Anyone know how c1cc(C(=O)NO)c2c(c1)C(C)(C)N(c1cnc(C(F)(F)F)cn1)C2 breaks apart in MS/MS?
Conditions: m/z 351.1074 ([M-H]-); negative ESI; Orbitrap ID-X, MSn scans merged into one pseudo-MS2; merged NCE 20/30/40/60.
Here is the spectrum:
| idx | peak_mz | Intensity | assignment |
| :--- | :--- | :--- | :--- |
| 1 | 50.0034 | 7 |  |
| 2 | 65.0143 | 6 |  |
| 3 | 95.0050 | 5 |  |
| 4 | 120.0453 | 10 | C7H6NO- |
| 5 | 161.0331 | 25 | C6H4F3N2- |
| 6 | 162.0283 | 100 | C5H3F3N3- |
| 7 | 202.0592 | 26 | C8H7F3N3- |
| 8 | 280.1055 | 40 | C14H13F3N3- |
| 9 | 307.1167 | 5 | C15H14F3N4- |
| 10 | 318.0719 | 26 | C15H9F3N4O- |
| 11 | 333.0953 | 37 | C16H12F3N4O- |
| 12 | 351.1053 | 37 | C16H14F3N4O2- |
